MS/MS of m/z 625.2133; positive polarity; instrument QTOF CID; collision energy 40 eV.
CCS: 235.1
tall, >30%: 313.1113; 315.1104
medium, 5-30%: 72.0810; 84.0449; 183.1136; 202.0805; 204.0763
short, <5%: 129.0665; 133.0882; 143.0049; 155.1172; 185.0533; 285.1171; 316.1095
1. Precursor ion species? [2M+H]+
2. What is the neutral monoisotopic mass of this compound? 312.1041
3. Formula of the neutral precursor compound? C15H18ClFN2O2
4. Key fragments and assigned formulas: 313.1113 C15H19ClFN2O2+; 84.0449 C4H6NO+; 72.0810 C4H10N+
5. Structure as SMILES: CC(C)(CNC(=O)C1CCC(=O)N1)c1c(F)cccc1Cl
